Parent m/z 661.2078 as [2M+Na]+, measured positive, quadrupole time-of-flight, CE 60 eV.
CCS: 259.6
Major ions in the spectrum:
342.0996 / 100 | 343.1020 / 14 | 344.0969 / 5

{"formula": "C16H18ClN3O2"}
